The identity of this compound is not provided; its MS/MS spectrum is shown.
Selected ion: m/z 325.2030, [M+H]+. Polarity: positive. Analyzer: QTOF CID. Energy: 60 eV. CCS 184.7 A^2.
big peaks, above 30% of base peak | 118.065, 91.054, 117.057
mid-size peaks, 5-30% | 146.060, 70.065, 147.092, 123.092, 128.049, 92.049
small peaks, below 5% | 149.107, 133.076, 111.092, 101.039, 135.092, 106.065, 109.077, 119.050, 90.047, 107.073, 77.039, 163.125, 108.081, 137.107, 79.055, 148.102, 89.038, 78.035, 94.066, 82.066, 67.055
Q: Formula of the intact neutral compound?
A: C19H24N4O
Q: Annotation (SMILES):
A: Cc1nn(C)c(C)c1C1CCCN1C(=O)C1CC1c1cccnc1
